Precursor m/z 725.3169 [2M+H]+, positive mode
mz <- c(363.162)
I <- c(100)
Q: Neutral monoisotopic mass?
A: 362.1543
Q: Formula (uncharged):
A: C21H19FN4O
Q: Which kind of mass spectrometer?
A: Bruker timsTOF Pro 2
Q: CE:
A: 40 eV
Q: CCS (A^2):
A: 274.9
